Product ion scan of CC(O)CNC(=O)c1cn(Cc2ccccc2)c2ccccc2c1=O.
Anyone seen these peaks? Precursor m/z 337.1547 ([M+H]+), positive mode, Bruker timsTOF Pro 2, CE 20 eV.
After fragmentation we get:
91.055 108 C7H7+; 262.087 1000 C17H12NO2+; 280.097 311; 319.145 480 C20H19N2O2+; 337.155 440 C20H21N2O3+
